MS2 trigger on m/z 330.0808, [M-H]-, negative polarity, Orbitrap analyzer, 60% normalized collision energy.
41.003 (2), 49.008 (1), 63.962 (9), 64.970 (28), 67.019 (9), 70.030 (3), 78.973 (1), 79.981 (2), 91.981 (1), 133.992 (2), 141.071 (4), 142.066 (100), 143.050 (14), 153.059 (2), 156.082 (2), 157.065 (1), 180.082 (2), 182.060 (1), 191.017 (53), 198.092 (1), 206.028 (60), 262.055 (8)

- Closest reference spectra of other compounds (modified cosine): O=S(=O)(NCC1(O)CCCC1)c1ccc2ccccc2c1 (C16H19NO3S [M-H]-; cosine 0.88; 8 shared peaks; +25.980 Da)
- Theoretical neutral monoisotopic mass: 331.0878
- Candidate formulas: C17H17NO4S (+0.7 ppm), C16H15FN3O2P (-1.6 ppm), C17H15ClFN3O (-2.1 ppm); 32 CHNOPSFCl formulas within 5 ppm
- Anyone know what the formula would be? C17H17NO4S
- Can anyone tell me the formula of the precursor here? C17H16NO4S-
- Fragment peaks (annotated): 206.028 C10H8NO2S-, 191.017 C10H7O2S-, 67.019 C4H3O-, 64.970 HO2S-, 63.962 O2S-
- Report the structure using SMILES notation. CC(O)(CNS(=O)(=O)c1cccc2ccccc12)c1ccco1
